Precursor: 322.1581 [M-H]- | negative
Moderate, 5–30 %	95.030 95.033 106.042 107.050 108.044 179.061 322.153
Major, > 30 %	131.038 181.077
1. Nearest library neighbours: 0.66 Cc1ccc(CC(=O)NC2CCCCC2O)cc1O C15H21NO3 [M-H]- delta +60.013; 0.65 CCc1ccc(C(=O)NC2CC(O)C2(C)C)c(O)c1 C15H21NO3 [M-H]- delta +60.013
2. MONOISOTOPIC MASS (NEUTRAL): 323.1645
3. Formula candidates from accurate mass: C16H22FN3O3 (+2.7 ppm), C15H27ClFNO3 (-3.0 ppm), C14H19F2N7 (-5.0 ppm), C24H21N (-6.3 ppm), C11H22F5N3O2 (+6.7 ppm); 30 CHNOPSFCl formulas within 10 ppm
4. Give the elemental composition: C16H22FN3O3
5. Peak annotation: 131.038 C8H5NO-, 108.044 C6H6NO-, 107.050 C7H7O-, 95.030 C6H4F-
6. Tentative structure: COCC1(C(N)=O)CCCN1CC(=O)NCc1ccccc1F
7. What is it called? 1-({[(2-fluorophenyl)methyl]carbamoyl}methyl)-2-(methoxymethyl)pyrrolidine-2-carboxamide
8. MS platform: Bruker timsTOF Pro 2
9. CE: 20/40/60 eV combined
10. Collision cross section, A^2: 178.1
